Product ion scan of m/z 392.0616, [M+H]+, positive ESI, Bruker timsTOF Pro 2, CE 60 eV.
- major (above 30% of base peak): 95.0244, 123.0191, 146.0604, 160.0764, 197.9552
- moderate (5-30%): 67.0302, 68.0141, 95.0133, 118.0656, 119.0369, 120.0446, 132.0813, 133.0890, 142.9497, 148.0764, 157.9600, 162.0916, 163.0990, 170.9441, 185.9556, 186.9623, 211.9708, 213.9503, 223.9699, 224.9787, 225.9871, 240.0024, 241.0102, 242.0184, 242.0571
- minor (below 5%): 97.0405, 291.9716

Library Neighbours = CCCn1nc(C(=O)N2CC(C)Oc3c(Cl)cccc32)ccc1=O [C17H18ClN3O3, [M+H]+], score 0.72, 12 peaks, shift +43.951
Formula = C17H18BrN3O3
Fragments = 213.9503 C7H5BrNO2+; 197.9552 C7H5BrNO+; 160.0764 C10H10NO+; 123.0191 C5H3N2O2+; 95.0244 C4H3N2O+
Groups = amide, benzene ring, aryl bromide
Smiles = c1(=O)ccc(C(=O)N2CC(C)(C)Oc3cc(Br)ccc32)nn1CC
Name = 6-(7-bromo-2,2-dimethyl-3,4-dihydro-2H-1,4-benzoxazine-4-carbonyl)-2-ethyl-2,3-dihydropyridazin-3-one
